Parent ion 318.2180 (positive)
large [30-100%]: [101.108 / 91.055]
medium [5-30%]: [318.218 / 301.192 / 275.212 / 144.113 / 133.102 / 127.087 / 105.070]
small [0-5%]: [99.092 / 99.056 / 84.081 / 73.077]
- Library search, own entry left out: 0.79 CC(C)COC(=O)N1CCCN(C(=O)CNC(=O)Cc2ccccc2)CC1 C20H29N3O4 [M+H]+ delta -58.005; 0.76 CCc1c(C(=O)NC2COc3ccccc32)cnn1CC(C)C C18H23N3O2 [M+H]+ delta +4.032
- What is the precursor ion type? [M+H]+
- Which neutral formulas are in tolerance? C18H27N3O2 (+1.2 ppm), C11H24FN9O (+6.1 ppm), C14H23N9 (+9.7 ppm); 12 CHNOPSFCl formulas within 10 ppm
- From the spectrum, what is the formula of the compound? C18H27N3O2
- What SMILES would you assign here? CC(C)C(CC(=O)N1CCCN(C(N)=O)CC1)c1ccccc1
- MS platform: Bruker timsTOF Pro 2
- Which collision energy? stepped 20/40/60 eV
- Collision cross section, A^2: 172.4
